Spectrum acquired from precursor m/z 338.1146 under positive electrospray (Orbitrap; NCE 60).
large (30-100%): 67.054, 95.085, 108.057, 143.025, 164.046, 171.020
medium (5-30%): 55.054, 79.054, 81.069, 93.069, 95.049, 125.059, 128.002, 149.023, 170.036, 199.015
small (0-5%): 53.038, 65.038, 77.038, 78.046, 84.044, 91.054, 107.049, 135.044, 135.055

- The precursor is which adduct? [M+H]+
- Molecular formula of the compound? C17H20ClNO4
- What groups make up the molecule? carboxylic acid; amide; methoxy; benzene ring; aryl chloride
- Tentative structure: COc1ccc(C(NC(=O)CC2=CCCCC2)C(=O)O)cc1Cl
